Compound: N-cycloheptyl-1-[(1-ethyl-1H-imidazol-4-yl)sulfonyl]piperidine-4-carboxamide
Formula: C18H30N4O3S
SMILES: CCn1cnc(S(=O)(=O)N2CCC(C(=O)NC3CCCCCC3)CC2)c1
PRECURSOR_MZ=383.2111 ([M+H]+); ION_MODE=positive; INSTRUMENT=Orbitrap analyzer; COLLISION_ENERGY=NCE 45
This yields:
- 96.0807|100 [C6H10N+]
- 143.0274|117 [C5H7N2OS+]
- 145.0431|225 [C5H9N2OS+]
- 176.0491|121 [C5H10N3O2S+]
- 177.0331|248
- 188.0490|725 [C6H10N3O2S+]
- 242.0961|1000
- 270.0912|533 [C11H16N3O3S+]
